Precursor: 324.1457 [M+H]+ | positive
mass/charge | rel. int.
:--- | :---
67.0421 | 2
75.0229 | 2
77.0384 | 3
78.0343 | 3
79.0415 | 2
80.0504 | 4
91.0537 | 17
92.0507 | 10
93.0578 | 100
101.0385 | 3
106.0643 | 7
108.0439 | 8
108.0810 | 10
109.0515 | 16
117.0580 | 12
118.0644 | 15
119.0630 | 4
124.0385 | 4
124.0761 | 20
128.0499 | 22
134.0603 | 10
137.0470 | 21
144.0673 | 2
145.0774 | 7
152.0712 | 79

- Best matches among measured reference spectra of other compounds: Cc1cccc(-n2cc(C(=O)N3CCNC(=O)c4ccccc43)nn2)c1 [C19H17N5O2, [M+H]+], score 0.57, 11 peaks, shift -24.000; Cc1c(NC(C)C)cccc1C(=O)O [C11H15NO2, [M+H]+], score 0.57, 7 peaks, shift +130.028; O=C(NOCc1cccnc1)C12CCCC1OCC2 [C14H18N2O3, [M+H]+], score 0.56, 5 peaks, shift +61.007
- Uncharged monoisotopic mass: 323.1382
- Possible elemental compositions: C10H22F4N3O2P (-0.5 ppm), C17H17N5O2 (+0.6 ppm), C14H21ClF3N3 (+2.5 ppm), C9H21N7O4S (+2.6 ppm), C10H22N5O5P (+7.9 ppm); 34 CHNOPSFCl formulas within 10 ppm
- Which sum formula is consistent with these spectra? C17H17N5O2
- What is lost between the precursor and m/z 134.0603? C9H10N4O
- Substructures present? amide; alcohol; benzene ring; pyridine
- What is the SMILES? c1(CO)cn(-c2ccc(NC(=O)c3ccncc3CC)cc2)nn1
- Which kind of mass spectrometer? Bruker timsTOF Pro 2
- Which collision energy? 60 eV
- CCS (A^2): 188.2
